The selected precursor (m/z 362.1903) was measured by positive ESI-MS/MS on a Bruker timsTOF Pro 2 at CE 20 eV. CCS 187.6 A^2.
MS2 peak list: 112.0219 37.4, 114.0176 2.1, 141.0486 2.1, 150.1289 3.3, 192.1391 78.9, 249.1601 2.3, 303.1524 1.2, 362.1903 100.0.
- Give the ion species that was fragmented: [M+H]+
- Neutral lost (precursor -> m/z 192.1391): C7H10N2OS
- Proposed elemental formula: C19H27N3O2S
- What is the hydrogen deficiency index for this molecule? 8
- Connectivity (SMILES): CC(=O)NC12CC3CC(C1)CC(C(=O)N(C)Cc1csc(C)n1)(C3)C2
